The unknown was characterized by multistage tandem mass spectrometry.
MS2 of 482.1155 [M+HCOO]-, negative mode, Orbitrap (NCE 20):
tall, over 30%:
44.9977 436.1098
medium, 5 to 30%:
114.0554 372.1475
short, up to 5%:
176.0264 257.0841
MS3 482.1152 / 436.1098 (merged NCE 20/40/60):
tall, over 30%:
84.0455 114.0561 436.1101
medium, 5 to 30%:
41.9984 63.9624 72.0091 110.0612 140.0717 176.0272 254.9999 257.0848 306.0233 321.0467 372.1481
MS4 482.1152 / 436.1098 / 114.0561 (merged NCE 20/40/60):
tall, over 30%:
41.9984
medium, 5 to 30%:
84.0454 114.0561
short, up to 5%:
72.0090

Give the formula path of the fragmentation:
C21H25ClN3O6S-, minus CH2O2 gives C20H23ClN3O4S-, minus C15H15ClN2O2S gives C5H8NO2-
Formula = C20H24ClN3O4S
Smiles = N1=C(N2CCC(NC(=O)C3CCCO3)CC2)C(C)=C(c2cccc(Cl)c2)S1(=O)=O
Name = N-{1-[5-(3-CHLOROPHENYL)-4-METHYL-1,1-DIOXIDO-3-ISOTHIAZOLYL]-4-PIPERIDINYL}TETRAHYDRO-2-FURANCARBOXAMIDE
